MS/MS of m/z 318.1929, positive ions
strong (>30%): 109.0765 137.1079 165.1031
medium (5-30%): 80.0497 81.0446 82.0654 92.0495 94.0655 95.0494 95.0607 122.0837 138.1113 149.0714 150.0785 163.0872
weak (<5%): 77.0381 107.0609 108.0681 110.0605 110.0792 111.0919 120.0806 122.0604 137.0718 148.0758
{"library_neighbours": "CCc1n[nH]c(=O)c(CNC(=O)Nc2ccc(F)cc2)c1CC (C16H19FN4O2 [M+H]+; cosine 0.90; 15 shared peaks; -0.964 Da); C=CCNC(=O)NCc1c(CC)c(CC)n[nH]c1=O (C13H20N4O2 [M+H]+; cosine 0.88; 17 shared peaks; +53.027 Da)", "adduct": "[M+H]+", "formula": "C16H23N5O2", "fragments": "165.1031 C9H13N2O+, 149.0714 C8H9N2O+, 137.1079 C8H13N2+, 109.0765 C6H9N2+, 94.0655 C6H8N+, 92.0495 C6H6N+, 82.0654 C5H8N+, 80.0497 C5H6N+", "rdbe": "8", "name": "1-[(5,6-diethyl-3-oxo-2,3-dihydropyridazin-4-yl)methyl]-3-[2-(1H-pyrrol-1-yl)ethyl]urea", "smiles": "CCc1n[nH]c(=O)c(CNC(=O)NCCn2cccc2)c1CC", "instrument": "Bruker timsTOF Pro 2", "collision_energy": "60 eV", "ccs": "171.1"}
